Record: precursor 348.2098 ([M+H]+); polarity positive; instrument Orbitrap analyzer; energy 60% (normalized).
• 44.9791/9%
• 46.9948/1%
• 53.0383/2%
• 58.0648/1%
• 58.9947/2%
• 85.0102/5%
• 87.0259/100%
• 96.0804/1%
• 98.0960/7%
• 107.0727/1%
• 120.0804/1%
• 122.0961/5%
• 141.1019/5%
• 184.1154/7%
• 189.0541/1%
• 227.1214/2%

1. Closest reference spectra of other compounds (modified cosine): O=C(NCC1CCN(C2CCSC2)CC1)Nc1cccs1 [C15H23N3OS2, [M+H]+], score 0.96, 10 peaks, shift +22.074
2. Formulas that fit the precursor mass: C17H31FNO3P (-0.1 ppm), C16H27F2N3O3 (+1.4 ppm), C19H29N3OS (-1.8 ppm), C19H26FN3O2 (+4.7 ppm); 14 CHNOPSFCl formulas within 5 ppm
3. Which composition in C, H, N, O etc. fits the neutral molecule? C19H29N3OS
4. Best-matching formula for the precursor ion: C19H30N3OS+
5. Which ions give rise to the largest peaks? 98.0960 C6H12N+, 87.0259 C4H7S+, 44.9791 CHS+
6. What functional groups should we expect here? tertiary amine; urea; thioether; benzene ring; piperidine
7. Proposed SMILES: C1CN(C2CCSC2)CCC1CNC(=O)Nc1ccc(C)c(C)c1
